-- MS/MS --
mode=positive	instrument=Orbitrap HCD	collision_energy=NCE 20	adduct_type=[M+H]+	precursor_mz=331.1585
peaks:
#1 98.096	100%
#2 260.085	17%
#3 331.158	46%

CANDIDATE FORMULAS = C17H22N4OS (-0.6 ppm), C11H21F3N4O4 (-0.8 ppm), C19H23ClN2O (+4.0 ppm), C12H17F3N8 (-4.9 ppm); 24 CHNOPSFCl formulas within 5 ppm
FORMULA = C17H22N4OS
PRECURSOR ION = C17H23N4OS+
FRAGMENTS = 260.085 C13H14N3OS+, 98.096 C6H12N+
NEUTRAL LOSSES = C4H9N (pyrrolidine) to 260.085
SMILES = Cc1ccccc1Cc1n[nH]c(SCCN2CCCC2)nc1=O
